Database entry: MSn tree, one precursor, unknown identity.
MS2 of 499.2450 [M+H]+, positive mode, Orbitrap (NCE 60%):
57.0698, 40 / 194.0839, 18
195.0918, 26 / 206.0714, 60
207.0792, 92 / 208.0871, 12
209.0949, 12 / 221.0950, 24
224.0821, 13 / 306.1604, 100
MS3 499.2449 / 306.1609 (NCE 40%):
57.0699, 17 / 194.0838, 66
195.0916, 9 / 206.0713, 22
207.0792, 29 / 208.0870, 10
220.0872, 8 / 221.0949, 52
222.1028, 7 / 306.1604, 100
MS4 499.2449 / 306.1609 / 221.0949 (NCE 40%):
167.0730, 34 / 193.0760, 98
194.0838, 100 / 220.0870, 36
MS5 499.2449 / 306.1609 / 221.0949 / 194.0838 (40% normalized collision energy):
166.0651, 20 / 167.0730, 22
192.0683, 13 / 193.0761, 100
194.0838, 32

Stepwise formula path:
C28H31N6O3+, minus C9H11N3O2 gives C19H20N3O+, minus C5H9O gives C14H11N3+, minus CHN gives C13H10N2+
Candidate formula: C28H30N6O3. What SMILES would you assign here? CNc1cccc(NC(=O)NC2N=C(c3ccccn3)c3ccccc3N(CC(=O)C(C)(C)C)C2=O)c1. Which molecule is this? Sograzepide.
